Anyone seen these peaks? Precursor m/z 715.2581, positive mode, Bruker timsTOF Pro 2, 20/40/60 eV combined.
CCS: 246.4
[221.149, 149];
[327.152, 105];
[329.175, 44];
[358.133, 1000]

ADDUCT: [2M+H]+
NEUTRAL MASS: 357.1259
FORMULA: C17H19N5O2S
